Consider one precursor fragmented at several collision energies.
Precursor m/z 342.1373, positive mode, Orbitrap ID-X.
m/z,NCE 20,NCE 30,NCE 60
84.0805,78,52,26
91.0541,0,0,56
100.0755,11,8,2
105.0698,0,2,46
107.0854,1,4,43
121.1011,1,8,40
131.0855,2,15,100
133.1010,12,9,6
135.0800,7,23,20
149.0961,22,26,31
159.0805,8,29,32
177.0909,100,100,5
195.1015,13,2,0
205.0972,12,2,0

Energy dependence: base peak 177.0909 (C11H13O2+) at low CE -> 131.0855 (C10H11+) at high CE.
Ion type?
[M+H]+
Top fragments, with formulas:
177.0909 C11H13O2+; 159.0805 C11H11O+; 149.0961 C10H13O+; 135.0800 C9H11O+; 133.1010 C10H13+; 131.0855 C10H11+; 121.1011 C9H13+; 100.0755 C5H10NO+
Assigned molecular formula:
C16H23NO5S
Structure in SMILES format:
Cc1cc(C)c(S(=O)(=O)N(C)C2CCOC2)c(C)c1CC(=O)O
